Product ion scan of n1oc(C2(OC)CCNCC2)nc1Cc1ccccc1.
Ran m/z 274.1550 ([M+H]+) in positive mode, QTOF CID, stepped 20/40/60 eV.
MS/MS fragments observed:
Peak m/z  Rel. Int.
-------------------
82.0664   4
83.0502   3
85.0660   7
91.0554   35
110.0611  11
114.0921  7
117.0580  3
185.1085  3
195.0922  3
213.1030  23
242.1295  100
274.1560  12
Collision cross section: 161.5
